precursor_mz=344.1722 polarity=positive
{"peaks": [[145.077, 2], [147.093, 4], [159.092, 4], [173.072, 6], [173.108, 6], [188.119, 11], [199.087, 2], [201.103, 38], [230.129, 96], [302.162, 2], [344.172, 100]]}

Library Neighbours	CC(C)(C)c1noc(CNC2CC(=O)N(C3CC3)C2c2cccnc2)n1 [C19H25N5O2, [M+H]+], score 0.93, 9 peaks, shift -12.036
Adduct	[M+H]+
Neutral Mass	343.1644
Formula	C17H21N5O3
Precursor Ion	C17H22N5O3+
Rdbe	10
Groups	lactam, methoxy, secondary amine, pyridine
Smiles	COCc1noc(CNC2CC(=O)N(C3CC3)C2c2cccnc2)n1
Instrument	Bruker timsTOF Pro 2
Collision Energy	20 eV
Ccs	177.7
